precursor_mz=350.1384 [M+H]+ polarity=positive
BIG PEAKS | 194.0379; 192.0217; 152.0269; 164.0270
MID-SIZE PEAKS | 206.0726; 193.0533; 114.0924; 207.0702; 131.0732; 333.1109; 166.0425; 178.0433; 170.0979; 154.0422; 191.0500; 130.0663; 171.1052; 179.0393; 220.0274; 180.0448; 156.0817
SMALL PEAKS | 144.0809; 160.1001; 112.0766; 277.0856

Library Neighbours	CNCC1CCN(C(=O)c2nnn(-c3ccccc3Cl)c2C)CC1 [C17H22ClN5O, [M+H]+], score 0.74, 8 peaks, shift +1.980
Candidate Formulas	C16H20ClN5O2 (+1.6 ppm), C12H24N5O3PS (-7.5 ppm), C10H25Cl2N5O4 (+7.9 ppm); 72 CHNOPSFCl formulas within 10 ppm
Formula	C16H20ClN5O2
Fragments	333.1109 C16H18ClN4O2+; 220.0274 C10H7ClN3O+; 114.0924 C6H12NO+
Groups	amide, primary amine, benzene ring, aryl chloride
Name	1-{4-[1-(2-chlorophenyl)-5-methyl-1H-1,2,3-triazole-4-carbonyl]-1,4-oxazepan-2-yl}methanamine
Smiles	Cc1c(C(=O)N2CCCOC(CN)C2)nnn1-c1ccccc1Cl
Instrument	Bruker timsTOF Pro 2
Collision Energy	40 eV
Ccs	183.0
